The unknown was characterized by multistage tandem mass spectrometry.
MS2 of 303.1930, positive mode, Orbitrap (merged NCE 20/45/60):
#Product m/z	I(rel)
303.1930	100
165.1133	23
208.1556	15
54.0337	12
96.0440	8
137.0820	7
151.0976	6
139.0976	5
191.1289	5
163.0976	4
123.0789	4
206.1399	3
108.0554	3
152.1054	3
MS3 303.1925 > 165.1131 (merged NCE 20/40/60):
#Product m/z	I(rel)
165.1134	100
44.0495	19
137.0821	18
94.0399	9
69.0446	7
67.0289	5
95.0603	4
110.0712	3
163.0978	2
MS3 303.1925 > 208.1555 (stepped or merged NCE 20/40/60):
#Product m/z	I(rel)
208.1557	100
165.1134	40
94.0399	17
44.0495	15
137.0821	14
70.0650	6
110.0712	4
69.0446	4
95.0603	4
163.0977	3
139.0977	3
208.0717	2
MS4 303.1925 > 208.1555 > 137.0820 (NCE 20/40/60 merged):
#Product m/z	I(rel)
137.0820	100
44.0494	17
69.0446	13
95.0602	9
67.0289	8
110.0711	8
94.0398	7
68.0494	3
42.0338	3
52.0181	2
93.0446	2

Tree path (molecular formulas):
C15H23N6O+ -(C7H10N2O)-> C8H13N4+
C15H23N6O+ -(C5H5NO)-> C10H18N5+ -(C4H9N)-> C6H9N4+
Adduct: [M+H]+
Formula: C15H22N6O
Smiles: CCNc1nccc(N2CCN(Cc3cnoc3C)CC2)n1
Name: N-ethyl-4-{4-[(5-methyl-1,2-oxazol-4-yl)methyl]piperazin-1-yl}pyrimidin-2-amine
